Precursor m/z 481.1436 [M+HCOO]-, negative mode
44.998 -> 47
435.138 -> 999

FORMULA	C24H24N2O4S
PRECURSOR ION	C25H25N2O6S-
SMILES	COc1ccc(-c2cc(C(=O)N3CCN(C(=O)c4cccc(O)c4)CC3)sc2C)cc1
INSTRUMENT	Orbitrap ID-X
COLLISION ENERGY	20% (normalized)
